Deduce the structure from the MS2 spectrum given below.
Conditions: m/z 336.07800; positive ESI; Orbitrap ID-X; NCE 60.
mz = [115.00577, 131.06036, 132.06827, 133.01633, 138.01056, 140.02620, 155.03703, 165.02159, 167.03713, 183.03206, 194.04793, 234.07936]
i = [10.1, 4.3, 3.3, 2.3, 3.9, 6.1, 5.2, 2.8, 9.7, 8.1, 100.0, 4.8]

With [M+H]+ as the ion type, we get M = 336.07800 - 1.0073 = 335.0707.
Against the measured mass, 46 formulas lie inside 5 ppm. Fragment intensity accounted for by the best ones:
C9H12F2N7O3P 0.0 ppm, 100%
C10H12ClF2N7O2 -0.5 ppm, 100%
C11H18N3O5PS +0.7 ppm, 100%
C15H15Cl2N5 +0.8 ppm, 99%
C13H14ClN7S -3.8 ppm, 100%
Tie-break: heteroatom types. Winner C15H15Cl2N5 (+0.8 ppm, RDBE 10); runner-up C13H14ClN7S needs more element kinds.
Consistent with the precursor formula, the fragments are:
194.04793 C9H9ClN3+, loss of C6H7ClN2
167.03713 C8H8ClN2+, loss of C7H8ClN3
155.03703 C7H8ClN2+, loss of C8H8ClN3
140.02620 C7H7ClN+, loss of C8H9ClN4
115.00577 C4H4ClN2+, loss of C11H12ClN3
Fragment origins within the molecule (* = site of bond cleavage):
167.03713 *c1nc(C)c(Cl)c(C)c1C#N
155.03703 *CC(C*)Cn1cc(Cl)cn1
140.02620 *c1nc(C)c(Cl)c(C)c1*
115.00577 *Cn1cc(Cl)cn1
We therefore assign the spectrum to Cc1nc(N2CC(Cn3cc(Cl)cn3)C2)c(C#N)c(C)c1Cl, a compound of formula C15H15Cl2N5.
